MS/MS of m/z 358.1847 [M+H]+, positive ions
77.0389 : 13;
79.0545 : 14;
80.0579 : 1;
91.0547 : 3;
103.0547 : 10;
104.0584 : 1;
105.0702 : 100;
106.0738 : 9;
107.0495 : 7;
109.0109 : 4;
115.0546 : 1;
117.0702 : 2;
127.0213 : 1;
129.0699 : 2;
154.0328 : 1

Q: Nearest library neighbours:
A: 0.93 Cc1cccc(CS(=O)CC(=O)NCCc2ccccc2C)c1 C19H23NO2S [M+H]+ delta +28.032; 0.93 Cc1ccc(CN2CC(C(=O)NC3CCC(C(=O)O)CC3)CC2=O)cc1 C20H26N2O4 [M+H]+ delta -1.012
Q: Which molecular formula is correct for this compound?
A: C21H27NO2S
Q: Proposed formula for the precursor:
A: C21H28NO2S+
Q: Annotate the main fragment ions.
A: 109.0109 C6H5S+, 105.0702 C8H9+, 103.0547 C8H7+, 79.0545 C6H7+, 77.0389 C6H5+
Q: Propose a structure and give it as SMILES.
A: CCS(=O)(=O)c1ccc(CNC(Cc2ccccc2C)C2CC2)cc1
Q: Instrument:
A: Bruker timsTOF Pro 2
Q: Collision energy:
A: 60 eV
Q: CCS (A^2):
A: 186.2
